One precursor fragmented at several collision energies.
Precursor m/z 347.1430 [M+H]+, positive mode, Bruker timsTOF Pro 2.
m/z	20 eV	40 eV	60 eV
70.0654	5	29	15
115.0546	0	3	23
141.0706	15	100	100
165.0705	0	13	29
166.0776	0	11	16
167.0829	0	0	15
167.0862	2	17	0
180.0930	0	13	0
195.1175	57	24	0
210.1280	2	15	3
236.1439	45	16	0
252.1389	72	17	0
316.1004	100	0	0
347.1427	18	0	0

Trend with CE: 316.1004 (C17H18NO3S+) dominant early, 141.0706 (C11H9+) dominant late.
1. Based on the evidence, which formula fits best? C18H22N2O3S
2. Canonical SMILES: O=S(=O)(CC(=O)N1CCCC1Cc1ccc2ccccc2c1)NC
3. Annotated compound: N-methyl-2-{2-[(naphthalen-2-yl)methyl]pyrrolidin-1-yl}-2-oxoethane-1-sulfonamide
